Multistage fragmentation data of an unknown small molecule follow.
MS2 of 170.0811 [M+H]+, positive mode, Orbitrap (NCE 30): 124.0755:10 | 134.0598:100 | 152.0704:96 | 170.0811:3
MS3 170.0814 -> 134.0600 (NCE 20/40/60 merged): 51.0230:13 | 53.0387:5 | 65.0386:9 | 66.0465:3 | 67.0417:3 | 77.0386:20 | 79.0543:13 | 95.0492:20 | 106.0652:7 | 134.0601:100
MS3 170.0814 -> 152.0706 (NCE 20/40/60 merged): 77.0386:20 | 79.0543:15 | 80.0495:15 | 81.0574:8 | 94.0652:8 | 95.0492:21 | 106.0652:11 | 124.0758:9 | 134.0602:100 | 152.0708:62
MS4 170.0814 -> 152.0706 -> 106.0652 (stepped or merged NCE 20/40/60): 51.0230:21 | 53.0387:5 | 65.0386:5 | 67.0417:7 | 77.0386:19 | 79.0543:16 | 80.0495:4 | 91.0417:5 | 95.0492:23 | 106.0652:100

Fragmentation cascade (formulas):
C8H12NO3+ -(H4O2)-> C8H8NO+
C8H12NO3+ -(H2O)-> C8H10NO2+ -(CH2O2)-> C7H8N+
FORMULA	C8H11NO3
NP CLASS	Alkaloids > Nicotinic acid alkaloids
SMILES	Cc1ncc(CO)c(CO)c1O
NAME	pyridoxine
